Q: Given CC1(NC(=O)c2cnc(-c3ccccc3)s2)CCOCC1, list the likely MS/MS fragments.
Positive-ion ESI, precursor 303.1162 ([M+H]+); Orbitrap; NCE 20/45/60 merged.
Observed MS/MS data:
58.9950(50%) 104.0495(2%) 121.0107(5%) 160.0216(6%)[C9H6NS+] 162.0372(100%)[C9H8NS+] 188.0167(3%)[C10H6NOS+] 205.0432(85%)[C10H9N2OS+] 303.1166(91%)[C16H19N2O2S+]
